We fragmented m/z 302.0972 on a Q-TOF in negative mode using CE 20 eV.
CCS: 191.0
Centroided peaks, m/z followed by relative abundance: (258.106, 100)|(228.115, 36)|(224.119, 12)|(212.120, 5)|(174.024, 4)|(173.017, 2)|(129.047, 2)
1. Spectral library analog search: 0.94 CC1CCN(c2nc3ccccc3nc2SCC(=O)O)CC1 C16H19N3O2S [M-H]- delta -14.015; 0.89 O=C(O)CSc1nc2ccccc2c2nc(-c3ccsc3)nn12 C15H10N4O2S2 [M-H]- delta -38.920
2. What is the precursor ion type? [M-H]-
3. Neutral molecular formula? C15H17N3O2S
4. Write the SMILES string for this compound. O=C(O)CSc1nc2ccccc2nc1N1CCCCC1
